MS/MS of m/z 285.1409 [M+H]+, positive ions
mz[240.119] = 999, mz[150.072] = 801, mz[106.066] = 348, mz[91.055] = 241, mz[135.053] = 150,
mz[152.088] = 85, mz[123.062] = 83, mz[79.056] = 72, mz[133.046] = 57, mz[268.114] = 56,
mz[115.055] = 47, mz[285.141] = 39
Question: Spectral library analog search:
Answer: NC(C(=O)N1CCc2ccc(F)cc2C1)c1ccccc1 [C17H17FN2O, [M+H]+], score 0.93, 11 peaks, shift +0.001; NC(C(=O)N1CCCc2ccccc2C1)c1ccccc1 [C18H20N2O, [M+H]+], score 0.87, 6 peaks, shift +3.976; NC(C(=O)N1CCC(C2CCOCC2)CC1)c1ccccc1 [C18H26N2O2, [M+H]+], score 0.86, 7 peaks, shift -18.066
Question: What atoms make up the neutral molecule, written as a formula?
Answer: C17H17FN2O
Question: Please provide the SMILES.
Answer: c1ccccc1C(N)C(=O)N1CCc2c(F)cccc2C1
Question: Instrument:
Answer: Bruker timsTOF Pro 2
Question: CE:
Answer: stepped 20/40/60 eV
